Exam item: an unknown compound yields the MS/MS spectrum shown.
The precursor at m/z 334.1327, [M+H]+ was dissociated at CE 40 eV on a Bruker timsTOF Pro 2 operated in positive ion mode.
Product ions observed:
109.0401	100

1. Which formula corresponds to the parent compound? C17H20ClN3O2
2. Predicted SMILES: c1ccc(Cl)cc1C1(CNC(=O)c2cnn(C)c2)CCOCC1
